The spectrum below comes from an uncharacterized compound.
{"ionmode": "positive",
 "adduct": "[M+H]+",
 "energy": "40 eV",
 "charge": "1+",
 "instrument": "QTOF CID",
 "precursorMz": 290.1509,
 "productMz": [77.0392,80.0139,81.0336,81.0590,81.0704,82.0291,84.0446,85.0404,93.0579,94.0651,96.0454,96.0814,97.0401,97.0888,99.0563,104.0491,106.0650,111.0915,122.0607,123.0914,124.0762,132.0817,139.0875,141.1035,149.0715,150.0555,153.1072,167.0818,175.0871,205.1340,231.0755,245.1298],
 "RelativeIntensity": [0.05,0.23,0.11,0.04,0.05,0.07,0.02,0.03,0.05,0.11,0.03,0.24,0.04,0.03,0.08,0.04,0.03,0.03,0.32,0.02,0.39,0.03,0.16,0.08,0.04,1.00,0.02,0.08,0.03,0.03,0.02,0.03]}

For [M+H]+ the neutral molecule weighs 290.1509 - 1.0073 = 289.1436.
21 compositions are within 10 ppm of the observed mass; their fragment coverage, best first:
C15H19N3O3 +3.4 ppm, 98%
C9H20N7O2P +7.0 ppm, 98%
C8H16FN9O2 +8.7 ppm, 98%
C8H19N9OS +1.0 ppm, 96%
Equal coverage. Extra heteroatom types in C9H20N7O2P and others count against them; C15H19N3O3 stands (+3.4 ppm, RDBE 8).
Fragment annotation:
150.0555 C8H8NO2+, loss of C7H12N2O
139.0875 C7H11N2O+, loss of C8H9NO2
124.0762 C7H10NO+, loss of C8H10N2O2
122.0607 C7H8NO+, loss of C8H12N2O2
96.0814 C6H10N+, loss of C9H10N2O3
81.0336 C5H5O+, loss of C10H15N3O2
80.0139 C4H2NO+, loss of C11H18N2O2
Assign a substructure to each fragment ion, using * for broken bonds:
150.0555 *C(=O)c1onc2c1CCCC2
139.0875 *N1CCCC2C(=O)NCC21
124.0762 *c1onc2c1CCCC2
122.0607 *c1onc2c1CCCC2
Solution: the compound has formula C15H19N3O3 and SMILES O=C1NCC2C1CCCN2C(=O)c1onc2c1CCCC2.
